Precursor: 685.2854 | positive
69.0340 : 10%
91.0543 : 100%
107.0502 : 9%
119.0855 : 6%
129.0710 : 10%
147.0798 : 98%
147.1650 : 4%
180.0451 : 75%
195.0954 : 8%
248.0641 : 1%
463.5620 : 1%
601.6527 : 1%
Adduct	[2M+H]+
Formula	C19H19FN2O3
Precursor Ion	C38H39F2N4O6+
Fragments	180.0451 C9H7FNO2+; 147.0798 C10H11O+; 119.0855 C9H11+; 91.0543 C7H7+
Diagnostic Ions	91.0543 = benzyl/tropylium
Rdbe	11
Smiles	C=CCOc1ccccc1CNC(=O)c1ccc(F)c(NC(C)=O)c1
Name	3-acetamido-4-fluoro-N-{[2-(prop-2-en-1-yloxy)phenyl]methyl}benzamide
Instrument	Bruker timsTOF Pro 2
Collision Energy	60 eV
Ccs	249.4
